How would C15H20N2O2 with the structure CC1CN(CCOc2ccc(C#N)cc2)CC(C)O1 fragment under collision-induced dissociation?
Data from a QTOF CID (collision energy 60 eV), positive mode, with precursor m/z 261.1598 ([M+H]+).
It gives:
68.050 [10%] [C4H6N+]; 70.065 [56%] [C4H8N+]; 75.023 [33%] [C6H3+]; 77.039 [16%] [C6H5+]; 82.065 [20%] [C5H8N+]; 84.081 [12%] [C5H10N+];
89.039 [19%] [C7H5+]; 91.054 [58%] [C7H7+]; 96.081 [9%] [C6H10N+]; 98.096 [21%] [C6H12N+]; 101.038 [18%] [C8H5+]; 102.034 [100%] [C7H4N+];
116.050 [41%] [C8H6N+]; 117.057 [22%] [C8H7N+]; 128.050 [10%] [C9H6N+]
Collision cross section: 169.1
